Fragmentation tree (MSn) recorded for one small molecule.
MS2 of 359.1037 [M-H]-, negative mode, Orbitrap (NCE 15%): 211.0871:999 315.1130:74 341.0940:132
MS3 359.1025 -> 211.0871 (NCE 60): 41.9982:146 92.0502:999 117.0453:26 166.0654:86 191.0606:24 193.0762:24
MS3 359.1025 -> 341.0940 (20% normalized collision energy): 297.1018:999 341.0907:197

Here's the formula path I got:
C21H15N2O4- -(C8H4O3)-> C13H11N2O-
C21H15N2O4- -(H2O)-> C21H13N2O3-
Molecular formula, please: C21H16N2O4
Assigned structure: O=C(Nc1ccccc1)c1ccccc1NC(=O)c1ccccc1C(=O)O
Substance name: 2-{[2-(anilinocarbonyl)anilino]carbonyl}benzoic acid
